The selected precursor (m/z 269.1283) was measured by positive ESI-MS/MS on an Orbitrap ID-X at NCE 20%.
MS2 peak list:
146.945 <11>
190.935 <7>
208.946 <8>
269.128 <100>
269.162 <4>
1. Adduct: [M+H-H2O]+
2. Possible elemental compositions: C16H18N2O3 (-0.5 ppm), C9H18N8OS (-2.9 ppm), C10H19N6O2P (+3.1 ppm), C11H21F3N2OS (-3.8 ppm); 16 CHNOPSFCl formulas within 5 ppm
3. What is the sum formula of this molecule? C16H18N2O3
